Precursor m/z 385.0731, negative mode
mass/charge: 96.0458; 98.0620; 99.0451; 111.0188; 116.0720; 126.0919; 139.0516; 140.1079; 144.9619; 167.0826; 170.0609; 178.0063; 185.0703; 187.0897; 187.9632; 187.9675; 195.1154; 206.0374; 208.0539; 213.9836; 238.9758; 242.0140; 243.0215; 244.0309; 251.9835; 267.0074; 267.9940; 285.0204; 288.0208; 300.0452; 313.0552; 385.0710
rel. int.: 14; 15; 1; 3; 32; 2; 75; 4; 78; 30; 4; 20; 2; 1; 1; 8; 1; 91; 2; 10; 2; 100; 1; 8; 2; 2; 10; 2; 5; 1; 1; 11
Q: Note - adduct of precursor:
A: [M-H]-
Q: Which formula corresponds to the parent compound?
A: C17H20Cl2N2O4
Q: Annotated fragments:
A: 242.0140 C11H10Cl2NO-, 206.0374 C11H9ClNO-, 144.9619 C6H3Cl2-
Q: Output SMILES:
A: c1(Cl)cc(Cl)cc(C(=O)N2CCCC2C(=O)NC(C)CCC(=O)O)c1
Q: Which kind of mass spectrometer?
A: Bruker timsTOF Pro 2
Q: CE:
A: 40 eV
Q: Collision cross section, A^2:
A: 188.4
